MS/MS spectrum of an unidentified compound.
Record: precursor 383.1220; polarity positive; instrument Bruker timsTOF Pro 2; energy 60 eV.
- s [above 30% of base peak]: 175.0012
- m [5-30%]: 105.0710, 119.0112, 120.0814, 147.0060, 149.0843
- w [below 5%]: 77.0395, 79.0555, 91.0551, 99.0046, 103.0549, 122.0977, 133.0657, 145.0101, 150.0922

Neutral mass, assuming [M+H]+: 383.1220 - 1.0073 = 382.1147 Da.
151 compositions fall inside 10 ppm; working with C18H17F3N2O4 (+1.8 ppm; RDBE 10).
Top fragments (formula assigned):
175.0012 C7H2F3O2+, loss of C11H16N2O2
147.0060 C6H2F3O+, loss of C12H16N2O3
119.0112 C5H2F3+, loss of C13H16N2O4
Fragment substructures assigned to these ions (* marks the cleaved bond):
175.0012 *C(=O)c1cc(F)c(F)c(O)c1F
147.0060 *c1cc(F)c(F)c(O)c1F
Solution: N-({5-[1-(2,4,5-trifluoro-3-hydroxybenzoyl)pyrrolidin-2-yl]furan-2-yl}methyl)acetamide (C18H17F3N2O4), SMILES CC(=O)NCc1ccc(C2CCCN2C(=O)c2cc(F)c(F)c(O)c2F)o1.
